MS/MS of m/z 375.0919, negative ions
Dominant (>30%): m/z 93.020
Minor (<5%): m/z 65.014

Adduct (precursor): [M-H]-
Which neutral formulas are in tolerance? C20H16N4O2S (-0.6 ppm), C15H19F3N4S2 (-3.0 ppm), C13H21N4O5PS (+5.7 ppm), C16H22Cl2N2O4 (+9.3 ppm); 145 CHNOPSFCl formulas within 10 ppm
What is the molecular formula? C20H16N4O2S
double_bond_equivalents: 15
Structure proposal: O=C(OC(c1ccccc1)c1ccccc1)c1sc(-c2nnc[nH]2)nc1C
Instrument: Bruker timsTOF Pro 2
Energy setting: 60 eV
Collision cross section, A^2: 212.4
